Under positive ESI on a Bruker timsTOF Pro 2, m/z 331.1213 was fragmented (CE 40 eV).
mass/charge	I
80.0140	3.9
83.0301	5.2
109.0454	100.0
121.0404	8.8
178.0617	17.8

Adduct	[M+H]+
Formula	C16H15FN4O3
Smiles	O=c1c(C#N)c(C)n(C)c(=O)n1CC(=O)NCc1ccc(F)cc1
